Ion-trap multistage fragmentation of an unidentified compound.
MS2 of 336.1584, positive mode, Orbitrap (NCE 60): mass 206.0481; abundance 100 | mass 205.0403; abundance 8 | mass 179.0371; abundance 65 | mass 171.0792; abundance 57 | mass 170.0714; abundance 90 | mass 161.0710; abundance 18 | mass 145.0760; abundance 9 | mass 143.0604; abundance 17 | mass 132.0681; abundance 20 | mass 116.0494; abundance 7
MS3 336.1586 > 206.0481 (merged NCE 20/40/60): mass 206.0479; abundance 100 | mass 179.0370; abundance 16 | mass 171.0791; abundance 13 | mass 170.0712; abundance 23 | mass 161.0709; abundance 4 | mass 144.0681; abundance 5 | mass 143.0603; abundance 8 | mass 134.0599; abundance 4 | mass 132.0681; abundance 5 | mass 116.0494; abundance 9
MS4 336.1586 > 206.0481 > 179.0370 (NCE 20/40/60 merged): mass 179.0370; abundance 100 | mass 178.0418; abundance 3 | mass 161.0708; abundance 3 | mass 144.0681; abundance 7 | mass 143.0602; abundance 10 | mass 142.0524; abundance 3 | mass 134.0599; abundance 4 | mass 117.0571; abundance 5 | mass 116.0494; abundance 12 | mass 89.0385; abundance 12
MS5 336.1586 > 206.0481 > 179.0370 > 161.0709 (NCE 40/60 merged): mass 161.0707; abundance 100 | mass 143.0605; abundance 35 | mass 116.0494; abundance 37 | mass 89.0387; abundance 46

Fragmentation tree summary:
C16H23ClN5O+ -(C6H14N2O)-> C10H9ClN3+ -(CHN)-> C9H8ClN2+
{"adduct": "[M+H]+", "formula": "C16H22ClN5O", "smiles": "Cc1ccc(CNC(=O)NCC(C)(C)C)c(-n2cc(Cl)cn2)n1"}
